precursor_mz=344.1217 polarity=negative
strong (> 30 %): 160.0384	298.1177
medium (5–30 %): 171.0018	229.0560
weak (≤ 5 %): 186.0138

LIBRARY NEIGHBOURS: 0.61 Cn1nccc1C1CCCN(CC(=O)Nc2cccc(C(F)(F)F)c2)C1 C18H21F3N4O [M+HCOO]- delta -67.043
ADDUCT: [M+HCOO]-
NEUTRAL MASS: 299.1245
FORMULA: C14H16F3N3O
FRAGMENTS: 298.1177 C14H15F3N3O-; 160.0384 C7H5F3N-
RDBE: 7
SMILES: C1C(N)C12CC(NC(=O)Cc1cccc(C(F)(F)F)n1)C2
NAME: N-{1-aminospiro[2.3]hexan-5-yl}-2-[6-(trifluoromethyl)pyridin-2-yl]acetamide
INSTRUMENT: Bruker timsTOF Pro 2
COLLISION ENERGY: 20/40/60 eV combined
CCS: 178.6
